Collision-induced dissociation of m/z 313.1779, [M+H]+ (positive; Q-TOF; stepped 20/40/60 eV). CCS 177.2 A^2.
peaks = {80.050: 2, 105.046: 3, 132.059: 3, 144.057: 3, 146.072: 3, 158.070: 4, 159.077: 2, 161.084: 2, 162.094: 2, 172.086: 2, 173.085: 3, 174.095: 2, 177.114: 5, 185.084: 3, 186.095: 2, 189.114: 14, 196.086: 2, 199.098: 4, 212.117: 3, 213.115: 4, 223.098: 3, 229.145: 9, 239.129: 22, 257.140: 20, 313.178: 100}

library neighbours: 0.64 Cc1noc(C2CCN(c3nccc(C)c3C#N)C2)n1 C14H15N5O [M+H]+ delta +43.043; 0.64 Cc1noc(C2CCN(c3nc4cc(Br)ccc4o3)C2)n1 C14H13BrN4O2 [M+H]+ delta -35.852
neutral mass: 312.1699
candidate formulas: C16H20N6O (+2.4 ppm), C14H25N4O2P (-2.8 ppm), C18H29ClS (+8.9 ppm); 31 CHNOPSFCl formulas within 10 ppm
formula: C16H20N6O
fragments: 185.084 C10H9N4+; 173.085 C9H9N4+; 146.072 C8H8N3+
groups: nitrile, pyrrolidine
smiles: CCc1nnc(N2CCC(c3nc(C)no3)C2)c(C#N)c1CC
name: 5,6-diethyl-3-[3-(3-methyl-1,2,4-oxadiazol-5-yl)pyrrolidin-1-yl]pyridazine-4-carbonitrile
